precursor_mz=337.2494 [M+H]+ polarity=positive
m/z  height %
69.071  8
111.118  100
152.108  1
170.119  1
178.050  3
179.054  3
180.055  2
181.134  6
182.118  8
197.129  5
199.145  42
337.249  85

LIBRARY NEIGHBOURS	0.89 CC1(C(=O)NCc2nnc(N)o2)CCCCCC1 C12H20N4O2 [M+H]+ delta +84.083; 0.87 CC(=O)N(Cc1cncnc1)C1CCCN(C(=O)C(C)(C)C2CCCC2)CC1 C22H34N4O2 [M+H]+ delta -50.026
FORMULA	C19H32N2O3
SMILES	CC1(C(=O)N2CCC(C3OCCC3C(N)=O)CC2)CCCCCC1
INSTRUMENT	Bruker timsTOF Pro 2
COLLISION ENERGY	20/40/60 eV combined
CCS	183.5
